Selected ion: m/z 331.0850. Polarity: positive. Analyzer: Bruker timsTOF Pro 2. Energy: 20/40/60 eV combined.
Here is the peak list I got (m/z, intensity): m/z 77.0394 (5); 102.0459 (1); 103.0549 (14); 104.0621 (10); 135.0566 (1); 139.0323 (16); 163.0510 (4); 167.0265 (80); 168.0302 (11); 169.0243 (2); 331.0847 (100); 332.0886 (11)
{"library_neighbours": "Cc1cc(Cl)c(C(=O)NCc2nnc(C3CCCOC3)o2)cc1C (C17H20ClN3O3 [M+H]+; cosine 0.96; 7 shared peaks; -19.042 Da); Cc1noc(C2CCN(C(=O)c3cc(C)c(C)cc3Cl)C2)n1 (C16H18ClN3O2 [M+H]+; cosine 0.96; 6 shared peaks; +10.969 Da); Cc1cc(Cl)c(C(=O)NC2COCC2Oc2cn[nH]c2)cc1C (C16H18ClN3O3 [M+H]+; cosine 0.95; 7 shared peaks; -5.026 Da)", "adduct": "[M+H]+", "candidate_formulas": "C17H15ClN2O3 (+1.8 ppm), C15H14N4O3S (-2.8 ppm), C9H19ClN4O5S (+3.8 ppm), C11H16F2O9 (+4.5 ppm), C12H13ClF2N6O (-9.1 ppm); 85 CHNOPSFCl formulas within 10 ppm", "formula": "C17H15ClN2O3", "precursor_ion": "C17H16ClN2O3+", "smiles": "Cc1cc(Cl)c(C(=O)Nc2ccc3c(c2)OCC(=O)N3)cc1C"}
